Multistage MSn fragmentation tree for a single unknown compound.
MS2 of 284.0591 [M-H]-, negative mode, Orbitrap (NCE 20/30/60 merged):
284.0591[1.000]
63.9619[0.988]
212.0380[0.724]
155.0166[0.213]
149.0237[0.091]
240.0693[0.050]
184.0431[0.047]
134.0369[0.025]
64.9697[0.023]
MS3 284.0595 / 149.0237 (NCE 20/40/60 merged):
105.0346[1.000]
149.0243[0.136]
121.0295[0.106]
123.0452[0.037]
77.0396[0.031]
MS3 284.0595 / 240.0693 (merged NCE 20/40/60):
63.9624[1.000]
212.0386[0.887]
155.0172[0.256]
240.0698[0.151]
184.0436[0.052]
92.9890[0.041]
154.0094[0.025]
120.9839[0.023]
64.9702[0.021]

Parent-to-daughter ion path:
C12H14NO5S-, minus CO2 gives C11H14NO3S-
Formula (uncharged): C12H15NO5S. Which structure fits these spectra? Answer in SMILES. O=C(O)c1cccc(CS(=O)(=O)N2CCC(O)C2)c1.
